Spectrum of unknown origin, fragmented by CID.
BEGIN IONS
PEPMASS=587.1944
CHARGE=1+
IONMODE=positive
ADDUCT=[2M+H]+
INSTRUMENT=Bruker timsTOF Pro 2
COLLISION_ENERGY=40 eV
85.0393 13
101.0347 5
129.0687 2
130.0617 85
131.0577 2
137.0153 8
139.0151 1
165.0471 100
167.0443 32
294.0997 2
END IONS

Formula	C14H16ClN3O2
Name	N-[1-(4-chlorophenyl)cyclobutyl]-2-oxoimidazolidine-4-carboxamide
Smiles	O=C1NCC(C(=O)NC2(c3ccc(Cl)cc3)CCC2)N1
